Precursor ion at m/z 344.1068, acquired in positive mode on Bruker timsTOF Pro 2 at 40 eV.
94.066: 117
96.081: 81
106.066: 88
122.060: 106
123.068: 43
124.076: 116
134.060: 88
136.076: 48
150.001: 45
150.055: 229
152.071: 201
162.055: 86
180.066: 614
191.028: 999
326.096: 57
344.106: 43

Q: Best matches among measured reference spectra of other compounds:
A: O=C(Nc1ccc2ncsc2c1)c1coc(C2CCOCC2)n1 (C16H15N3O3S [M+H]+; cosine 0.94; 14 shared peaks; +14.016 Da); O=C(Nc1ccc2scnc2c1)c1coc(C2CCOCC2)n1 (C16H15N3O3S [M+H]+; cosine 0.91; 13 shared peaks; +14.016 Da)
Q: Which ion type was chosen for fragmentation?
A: [M+H]+
Q: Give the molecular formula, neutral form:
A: C17H17N3O3S
Q: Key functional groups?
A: amide; benzene ring; thiazole
Q: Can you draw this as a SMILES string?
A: Cc1nc2ccc(NC(=O)c3coc(C4CCOCC4)n3)cc2s1
